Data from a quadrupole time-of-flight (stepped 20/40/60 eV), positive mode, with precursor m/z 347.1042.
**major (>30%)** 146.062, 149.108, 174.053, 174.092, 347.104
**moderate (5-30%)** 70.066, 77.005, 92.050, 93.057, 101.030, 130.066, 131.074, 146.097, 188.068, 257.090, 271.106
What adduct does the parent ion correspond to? [M+H]+. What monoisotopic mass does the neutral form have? 346.0963. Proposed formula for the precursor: C15H18F3N2O2S+. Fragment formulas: 271.106 C13H17F2N2S+; 257.090 C12H12F3N2O+; 174.053 C8H7F3N+; 146.062 C6H12NOS+; 92.050 C6H6N+. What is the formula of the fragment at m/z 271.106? C13H17F2N2S+. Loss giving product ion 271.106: C2HFO2. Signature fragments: 70.066 = pyrrolinium (proline/pyrrolidine immonium). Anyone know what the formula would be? C15H17F3N2O2S. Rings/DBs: 7. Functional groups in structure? lactam, tertiary amine, benzene ring, trifluoromethyl. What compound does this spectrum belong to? 4-{2-oxo-1-[4-(trifluoromethyl)phenyl]pyrrolidin-3-yl}-1lambda4-thiomorpholin-1-one. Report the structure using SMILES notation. FC(F)(F)c1ccc(N2CCC(N3CCS(=O)CC3)C2=O)cc1.
